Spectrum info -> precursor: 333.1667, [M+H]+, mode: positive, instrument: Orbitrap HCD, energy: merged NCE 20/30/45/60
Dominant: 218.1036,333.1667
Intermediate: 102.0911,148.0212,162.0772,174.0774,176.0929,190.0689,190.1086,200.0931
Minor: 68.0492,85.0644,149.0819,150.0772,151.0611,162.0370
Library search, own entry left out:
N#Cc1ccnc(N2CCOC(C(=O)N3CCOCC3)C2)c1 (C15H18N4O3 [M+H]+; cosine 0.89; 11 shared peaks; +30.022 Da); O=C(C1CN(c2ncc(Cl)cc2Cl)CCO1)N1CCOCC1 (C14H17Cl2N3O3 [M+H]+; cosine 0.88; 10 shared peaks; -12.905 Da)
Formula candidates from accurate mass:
C13H22F2N6S (-0.1 ppm), C11H25FN2O8 (-0.2 ppm), C15H20N6O3 (-0.8 ppm), C11H24F3N4O2P (+1.6 ppm), C10H20F4N6O2 (+3.1 ppm); 22 CHNOPSFCl formulas within 5 ppm
Predicted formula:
C15H20N6O3
Major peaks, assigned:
218.1036 C10H12N5O+; 200.0931 C10H10N5+; 190.1086 C9H12N5+; 176.0929 C8H10N5+; 174.0774 C8H8N5+; 162.0772 C7H8N5+; 150.0772 C6H8N5+; 102.0911 C5H12NO+
Compound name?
9-methyl-6-[2-(morpholine-4-carbonyl)morpholin-4-yl]-9H-purine
Structural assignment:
Cn1cnc2c(N3CCOC(C(=O)N4CCOCC4)C3)ncnc21
